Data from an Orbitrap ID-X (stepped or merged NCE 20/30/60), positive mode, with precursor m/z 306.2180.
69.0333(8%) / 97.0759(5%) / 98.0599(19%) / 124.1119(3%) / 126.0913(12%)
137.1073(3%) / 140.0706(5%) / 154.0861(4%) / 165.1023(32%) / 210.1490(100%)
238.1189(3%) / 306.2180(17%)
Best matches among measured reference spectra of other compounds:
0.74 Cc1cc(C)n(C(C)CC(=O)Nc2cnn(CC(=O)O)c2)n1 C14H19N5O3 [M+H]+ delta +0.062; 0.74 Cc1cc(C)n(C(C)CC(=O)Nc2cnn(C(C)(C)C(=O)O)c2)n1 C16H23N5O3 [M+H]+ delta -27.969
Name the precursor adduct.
[M+H]+
How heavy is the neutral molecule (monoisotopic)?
305.2103
Top-ranked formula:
C17H27N3O2
Fragment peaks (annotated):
210.1490 C12H20NO2+; 165.1023 C9H13N2O+; 126.0913 C7H12NO+; 98.0599 C5H8NO+; 69.0333 C4H5O+
Any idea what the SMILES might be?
Cc1cc(C)n(CCCC(=O)N2CCC3(CCCO3)CC2)n1
